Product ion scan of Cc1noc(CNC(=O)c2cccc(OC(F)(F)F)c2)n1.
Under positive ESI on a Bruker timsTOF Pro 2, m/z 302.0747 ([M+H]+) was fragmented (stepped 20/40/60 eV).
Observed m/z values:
{74.016, 3}
{75.024, 8}
{95.030, 32}
{123.036, 2}
{161.021, 13}
{189.016, 100}
CCS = 166.3
